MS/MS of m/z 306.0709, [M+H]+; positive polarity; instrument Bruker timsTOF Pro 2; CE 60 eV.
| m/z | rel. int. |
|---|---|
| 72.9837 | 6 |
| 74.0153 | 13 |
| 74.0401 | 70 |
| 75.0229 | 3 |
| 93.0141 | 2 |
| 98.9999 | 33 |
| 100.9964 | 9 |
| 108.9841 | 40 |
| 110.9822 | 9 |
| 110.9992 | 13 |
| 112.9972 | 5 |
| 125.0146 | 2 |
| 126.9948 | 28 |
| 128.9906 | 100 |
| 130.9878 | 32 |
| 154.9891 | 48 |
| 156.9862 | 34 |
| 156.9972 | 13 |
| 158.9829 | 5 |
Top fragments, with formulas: 154.9891 C7H4ClO2+, 128.9906 C6H3ClF+, 126.9948 C6H4ClO+, 110.9992 C6H4Cl+, 108.9841 C6H2Cl+, 98.9999 C5H4Cl+, 74.0153 C6H2+
Can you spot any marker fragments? 125.0146 = chlorobenzyl
Neutral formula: C13H14ClF2NO3
Which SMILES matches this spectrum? C1COCC(C)N1C(=O)c1cc(Cl)ccc1OC(F)F
